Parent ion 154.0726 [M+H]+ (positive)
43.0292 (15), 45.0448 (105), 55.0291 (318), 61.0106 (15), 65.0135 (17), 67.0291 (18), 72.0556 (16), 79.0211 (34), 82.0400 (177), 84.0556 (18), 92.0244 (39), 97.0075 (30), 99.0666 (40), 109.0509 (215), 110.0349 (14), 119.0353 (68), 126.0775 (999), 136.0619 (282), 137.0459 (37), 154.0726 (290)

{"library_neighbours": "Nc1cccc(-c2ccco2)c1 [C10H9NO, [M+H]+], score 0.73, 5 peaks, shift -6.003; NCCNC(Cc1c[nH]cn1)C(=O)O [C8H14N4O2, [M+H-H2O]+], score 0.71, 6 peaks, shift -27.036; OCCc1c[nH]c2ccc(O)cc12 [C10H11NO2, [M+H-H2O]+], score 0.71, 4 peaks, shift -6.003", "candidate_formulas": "C5H7N5O (+1.7 ppm)", "formula": "C5H7N5O", "smiles": "Nc1ncnc(N)c1NC=O", "name": "FAPy-adenine", "instrument": "Orbitrap ID-X, MSn scans merged into one pseudo-MS2", "collision_energy": "NCE 20/30/40/60 merged"}
